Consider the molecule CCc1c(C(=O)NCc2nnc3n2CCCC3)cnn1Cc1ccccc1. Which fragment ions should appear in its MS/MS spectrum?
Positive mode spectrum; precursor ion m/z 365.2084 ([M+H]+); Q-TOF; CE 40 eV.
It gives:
# S [> 30 %]
91.0551 [C7H7+],213.1028 [C13H13N2O+]
# M [5–30 %]
124.0873 [C6H10N3+]
# W [≤ 5 %]
136.0875 [C7H10N3+],179.0938 [C8H11N4O+],365.2089 [C20H25N6O+]
Collision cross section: 197.9
